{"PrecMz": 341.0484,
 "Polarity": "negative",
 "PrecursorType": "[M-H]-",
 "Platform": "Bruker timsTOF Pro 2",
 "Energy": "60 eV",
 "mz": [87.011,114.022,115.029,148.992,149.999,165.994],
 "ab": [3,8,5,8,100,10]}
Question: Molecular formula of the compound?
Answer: C13H15ClN4O3S
Question: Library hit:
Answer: N-[1-({5-chloro-1H-pyrrolo[2,3-b]pyridin-3-yl}sulfonyl)pyrrolidin-3-yl]acetamide
Question: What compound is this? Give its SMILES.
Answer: CC(=O)NC1CCN(S(=O)(=O)c2c[nH]c3ncc(Cl)cc23)C1
